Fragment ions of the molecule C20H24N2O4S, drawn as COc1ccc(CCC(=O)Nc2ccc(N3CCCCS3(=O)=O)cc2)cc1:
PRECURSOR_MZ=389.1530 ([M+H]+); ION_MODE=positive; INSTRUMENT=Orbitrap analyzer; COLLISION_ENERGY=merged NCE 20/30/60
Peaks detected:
108.0679|6 <C6H8N2+>,121.0644|100 <C8H9O+>,133.0757|3 <C8H9N2+>,134.0834|24 <C8H10N2+>,163.0751|6 <C10H11O2+>,163.1227|12 <C10H15N2+>,205.0969|2,227.0847|19 <C10H15N2O2S+>,270.1365|3 <C16H18N2O2+>,296.1522|4 <C18H20N2O2+>,325.1909|31 <C20H25N2O2+>,389.1525|29 <C20H25N2O4S+>
